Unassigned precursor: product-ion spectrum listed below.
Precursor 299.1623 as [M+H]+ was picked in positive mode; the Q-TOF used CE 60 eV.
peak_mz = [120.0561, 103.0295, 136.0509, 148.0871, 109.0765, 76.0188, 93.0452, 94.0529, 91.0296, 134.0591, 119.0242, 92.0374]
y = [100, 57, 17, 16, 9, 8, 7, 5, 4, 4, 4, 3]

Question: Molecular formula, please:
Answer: C15H18N6O
Question: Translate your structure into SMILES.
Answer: CCNc1ccc(-c2noc(C(C)c3cnn(C)c3)n2)cn1
